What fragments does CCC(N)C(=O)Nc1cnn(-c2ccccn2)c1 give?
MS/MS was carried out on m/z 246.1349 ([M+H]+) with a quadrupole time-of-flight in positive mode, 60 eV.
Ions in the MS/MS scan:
Strong (30-100%) | 78.0341 [C5H4N+] 107.0609
Medium (5-30%) | 80.0490 [C5H6N+] 105.0455 134.0742 [C7H8N3+]
Weak (0-5%) | 79.0302 82.0523 [C4H6N2+] 89.0387 92.0495 118.0525 131.0620 144.0571 [C8H6N3+] 160.0522
